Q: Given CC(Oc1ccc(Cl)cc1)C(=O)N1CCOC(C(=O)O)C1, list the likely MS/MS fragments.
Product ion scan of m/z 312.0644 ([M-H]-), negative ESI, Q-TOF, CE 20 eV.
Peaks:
- TALL [30-100%]: 126.9959, 312.0646
- MEDIUM [5-30%]: 152.0275, 196.0528, 224.0483
- SHORT [0-5%]: 130.0513
